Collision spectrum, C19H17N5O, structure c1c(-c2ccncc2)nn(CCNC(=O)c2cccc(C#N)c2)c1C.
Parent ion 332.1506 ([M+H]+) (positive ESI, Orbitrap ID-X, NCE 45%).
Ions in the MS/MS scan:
<pre>
- (160.0868, 100) C9H10N3+
- (332.1508, 17) C19H18N5O+
- (173.0711, 12) C10H9N2O+
- (130.0287, 6) C8H4NO+
- (186.1026, 5) C11H12N3+
- (117.0572, 5) C8H7N+
- (132.0808, 4) C9H10N+
</pre>
